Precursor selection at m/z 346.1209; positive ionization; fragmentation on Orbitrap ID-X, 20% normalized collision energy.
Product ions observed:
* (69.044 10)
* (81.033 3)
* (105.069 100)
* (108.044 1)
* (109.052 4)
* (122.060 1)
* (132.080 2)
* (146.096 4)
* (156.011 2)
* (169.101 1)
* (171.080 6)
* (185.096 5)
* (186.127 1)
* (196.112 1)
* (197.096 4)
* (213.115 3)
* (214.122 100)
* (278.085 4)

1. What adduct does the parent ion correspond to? [M+H]+
2. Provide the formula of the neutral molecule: C17H19N3O3S
3. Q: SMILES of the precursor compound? c1(C)cccc(CS(=O)(=O)NCC(c2ccco2)n2cccn2)c1
